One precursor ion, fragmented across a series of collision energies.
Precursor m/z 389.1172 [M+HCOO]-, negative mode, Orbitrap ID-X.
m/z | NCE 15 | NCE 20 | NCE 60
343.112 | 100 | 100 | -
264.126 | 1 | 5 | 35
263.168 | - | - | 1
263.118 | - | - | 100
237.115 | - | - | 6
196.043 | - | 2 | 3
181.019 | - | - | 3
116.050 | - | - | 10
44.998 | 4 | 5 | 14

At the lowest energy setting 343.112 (C18H19N2O3S-) is the base peak; at the highest, 263.118 (C17H15N2O-) is.
Q: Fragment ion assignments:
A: 343.112 C18H19N2O3S-, 263.118 C17H15N2O-, 116.050 C8H6N-
Q: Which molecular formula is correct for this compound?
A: C18H20N2O3S
Q: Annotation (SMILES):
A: CCc1ccc(NC(=O)c2ccc3c(c2)CCN3S(C)(=O)=O)cc1
Q: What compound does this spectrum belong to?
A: N-(4-ethylphenyl)-1-(methylsulfonyl)-5-indolinecarboxamide
